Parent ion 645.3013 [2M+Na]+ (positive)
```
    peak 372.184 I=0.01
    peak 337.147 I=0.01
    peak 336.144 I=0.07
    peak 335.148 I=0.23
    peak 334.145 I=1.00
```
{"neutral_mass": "311.1555", "formula": "C16H25NO3S", "instrument": "Bruker timsTOF Pro 2", "collision_energy": "20/40/60 eV combined", "ccs": "252.5"}
